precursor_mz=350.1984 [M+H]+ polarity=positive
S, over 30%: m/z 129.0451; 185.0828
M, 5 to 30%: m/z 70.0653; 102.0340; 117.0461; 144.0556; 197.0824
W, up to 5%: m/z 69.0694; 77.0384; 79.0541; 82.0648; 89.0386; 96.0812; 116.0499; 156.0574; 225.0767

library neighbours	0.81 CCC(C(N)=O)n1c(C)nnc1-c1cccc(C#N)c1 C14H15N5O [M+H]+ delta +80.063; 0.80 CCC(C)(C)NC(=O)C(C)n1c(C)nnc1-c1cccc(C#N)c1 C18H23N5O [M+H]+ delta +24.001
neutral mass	349.1903
formula	C20H23N5O
fragments	197.0824 C11H9N4+, 185.0828 C10H9N4+, 116.0499 C8H6N+, 102.0340 C7H4N+, 70.0653 C4H8N+
smiles	Cc1nnc(-c2cccc(C#N)c2)n1CC(=O)N(C1CC1)C(C)C1CC1
instrument	Bruker timsTOF Pro 2
collision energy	60 eV
ccs	196.3
